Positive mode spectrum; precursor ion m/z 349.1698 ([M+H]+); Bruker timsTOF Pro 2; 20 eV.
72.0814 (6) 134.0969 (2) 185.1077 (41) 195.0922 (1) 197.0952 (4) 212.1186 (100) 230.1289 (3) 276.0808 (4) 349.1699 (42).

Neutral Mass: 348.1620
Formula: C17H24N4O2S
Precursor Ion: C17H25N4O2S+
Fragments: 276.0808 C13H14N3O2S+; 212.1186 C13H14N3+; 72.0814 C4H10N+
Neutral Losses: C4H11N (diethylamine) to 276.0808
Smiles: CCN(CC)S(=O)(=O)c1cc(C)c(C)c(NCc2ncccn2)c1
Name: N,N-diethyl-3,4-dimethyl-5-{[(pyrimidin-2-yl)methyl]amino}benzene-1-sulfonamide
